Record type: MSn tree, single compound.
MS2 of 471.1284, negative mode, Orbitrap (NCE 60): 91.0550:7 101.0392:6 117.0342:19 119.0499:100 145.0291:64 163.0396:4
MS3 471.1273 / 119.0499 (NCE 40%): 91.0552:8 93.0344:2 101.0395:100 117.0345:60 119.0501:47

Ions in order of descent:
C24H23O10-, minus C16H16O9 gives C8H7O-
{"adduct": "[M-H]-", "formula": "C24H24O10", "smiles": "O=C(C=Cc1ccc(O)cc1)OCC1OC(OC(=Cc2ccccc2)C(=O)O)C(O)C(O)C1O"}
